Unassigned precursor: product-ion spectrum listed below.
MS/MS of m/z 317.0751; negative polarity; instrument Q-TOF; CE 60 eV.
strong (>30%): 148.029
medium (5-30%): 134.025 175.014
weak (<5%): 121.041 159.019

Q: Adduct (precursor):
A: [M-H]-
Q: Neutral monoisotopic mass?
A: 318.0816
Q: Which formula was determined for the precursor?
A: C16H11F2N2O3-
Q: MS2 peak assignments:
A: 175.014 C8H3N2O3-
Q: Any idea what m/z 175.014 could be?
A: C8H3N2O3-
Q: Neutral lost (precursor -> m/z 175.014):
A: C8H8F2
Q: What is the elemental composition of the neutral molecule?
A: C16H12F2N2O3
Q: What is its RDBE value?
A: 11
Q: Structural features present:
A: amide; benzene ring; aryl fluoride
Q: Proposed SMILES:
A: O=C(CCc1ccc(F)c(F)c1)Nc1ccc2oc(=O)[nH]c2c1
